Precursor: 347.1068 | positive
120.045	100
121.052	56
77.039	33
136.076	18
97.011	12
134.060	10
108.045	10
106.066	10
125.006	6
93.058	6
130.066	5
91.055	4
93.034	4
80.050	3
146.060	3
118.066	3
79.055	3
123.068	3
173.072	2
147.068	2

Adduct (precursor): [M+H]+
Candidate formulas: C17H18N2O4S (+2.3 ppm), C12H25Cl2N2O3P (+4.4 ppm), C23H13F3 (+7.5 ppm), C13H11F5N6 (+8.6 ppm); 93 CHNOPSFCl formulas within 10 ppm
Predicted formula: C17H18N2O4S
Which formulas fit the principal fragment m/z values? 136.076 C8H10NO+, 134.060 C8H8NO+, 121.052 C7H7NO+, 120.045 C7H6NO+, 108.045 C6H6NO+, 106.066 C7H8N+, 97.011 C5H5S+, 77.039 C6H5+
Compound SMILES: COc1ccccc1N1CCC(NS(=O)(=O)c2ccccc2)C1=O
Proper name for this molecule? N-[1-(2-methoxyphenyl)-2-oxopyrrolidin-3-yl]benzenesulfonamide
Instrument: Bruker timsTOF Pro 2
CE: 60 eV
Collision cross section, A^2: 178.7
